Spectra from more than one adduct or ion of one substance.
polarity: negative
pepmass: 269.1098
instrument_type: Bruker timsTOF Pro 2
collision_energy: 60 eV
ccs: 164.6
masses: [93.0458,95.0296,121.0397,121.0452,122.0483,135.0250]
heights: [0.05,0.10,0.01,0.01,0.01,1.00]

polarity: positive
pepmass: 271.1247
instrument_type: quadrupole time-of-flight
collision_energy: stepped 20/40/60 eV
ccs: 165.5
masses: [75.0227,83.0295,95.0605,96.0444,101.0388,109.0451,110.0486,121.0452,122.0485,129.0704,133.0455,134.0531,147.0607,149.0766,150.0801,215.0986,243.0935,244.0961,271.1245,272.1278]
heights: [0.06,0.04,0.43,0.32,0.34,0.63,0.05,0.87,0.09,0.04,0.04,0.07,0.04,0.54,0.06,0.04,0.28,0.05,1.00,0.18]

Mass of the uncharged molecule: 270.1171 from 269.1098 as [M-H]-, 270.1174 from 271.1247 as [M+H]+.
Formula	C16H15FN2O
Fragments	from the [M+H]+ precursor, 149.0766 C10H10F+; 121.0452 C8H6F+; 109.0451 C7H6F+; 101.0388 C8H5+; 95.0605 C5H7N2+
Smiles	O=C(Nc1ccncc1)C1(c2ccc(F)cc2)CCC1
